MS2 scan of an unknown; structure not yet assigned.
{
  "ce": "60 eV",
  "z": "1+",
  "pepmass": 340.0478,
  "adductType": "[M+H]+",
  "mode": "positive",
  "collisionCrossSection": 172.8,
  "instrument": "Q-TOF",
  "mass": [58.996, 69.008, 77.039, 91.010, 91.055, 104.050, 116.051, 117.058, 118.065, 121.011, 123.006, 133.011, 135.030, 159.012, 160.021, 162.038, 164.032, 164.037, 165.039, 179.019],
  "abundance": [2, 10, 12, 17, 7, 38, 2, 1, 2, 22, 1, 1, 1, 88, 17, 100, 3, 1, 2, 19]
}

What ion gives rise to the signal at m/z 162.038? C9H8NS+. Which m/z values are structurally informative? 77.039 = phenyl. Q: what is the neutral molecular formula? C13H8F3N5OS. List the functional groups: amide, benzene ring, thiazole, trifluoromethyl. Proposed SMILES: c1cccc(-c2ncc(C(=O)Nc3nnc(C(F)(F)F)[nH]3)s2)c1. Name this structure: 2-phenyl-N-[5-(trifluoromethyl)-4H-1,2,4-triazol-3-yl]-1,3-thiazole-5-carboxamide.
